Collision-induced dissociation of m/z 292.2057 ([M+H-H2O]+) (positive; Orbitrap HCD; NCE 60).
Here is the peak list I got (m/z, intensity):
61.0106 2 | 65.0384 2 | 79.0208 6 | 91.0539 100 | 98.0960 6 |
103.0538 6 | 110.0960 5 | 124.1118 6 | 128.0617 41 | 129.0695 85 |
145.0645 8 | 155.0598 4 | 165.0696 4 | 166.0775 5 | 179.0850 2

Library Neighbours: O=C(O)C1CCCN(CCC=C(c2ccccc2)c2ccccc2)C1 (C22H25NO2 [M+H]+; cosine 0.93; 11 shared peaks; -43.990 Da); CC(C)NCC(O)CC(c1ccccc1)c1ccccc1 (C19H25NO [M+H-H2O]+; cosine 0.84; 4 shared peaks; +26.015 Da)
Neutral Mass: 309.2093
Formula: C21H27NO
Fragments: 129.0695 C10H9+, 128.0617 C10H8+, 91.0539 C7H7+
Class: Benzenoids > Benzene and substituted derivatives > Diphenylmethanes
Groups: alcohol; tertiary amine; benzene ring; piperidine
Smiles: OC(CCCN1CCCCC1)(c1ccccc1)c1ccccc1
Name: Diphenidol
